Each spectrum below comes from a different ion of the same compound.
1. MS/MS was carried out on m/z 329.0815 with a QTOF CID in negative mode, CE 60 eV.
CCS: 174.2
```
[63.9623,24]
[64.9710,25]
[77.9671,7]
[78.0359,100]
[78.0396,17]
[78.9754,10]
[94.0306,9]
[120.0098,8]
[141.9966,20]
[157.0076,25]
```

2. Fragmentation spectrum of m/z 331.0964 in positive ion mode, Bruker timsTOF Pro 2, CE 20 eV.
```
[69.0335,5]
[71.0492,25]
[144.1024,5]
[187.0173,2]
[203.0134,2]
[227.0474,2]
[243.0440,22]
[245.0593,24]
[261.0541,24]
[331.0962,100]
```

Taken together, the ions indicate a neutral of 330.0888 from 329.0815 as [M-H]-; 330.0891 from 331.0964 as [M+H]+.
Q: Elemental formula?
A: C13H18N2O6S
Q: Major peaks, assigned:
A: from the [M-H]- precursor, 157.0076 C5H5N2O2S-; 141.9966 C5H4NO2S-; 78.0359 C5H4N-; 64.9710 HO2S-; 63.9623 O2S-
Q: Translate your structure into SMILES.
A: CC(COC1CCOC1)NS(=O)(=O)c1ccc(C(=O)O)nc1
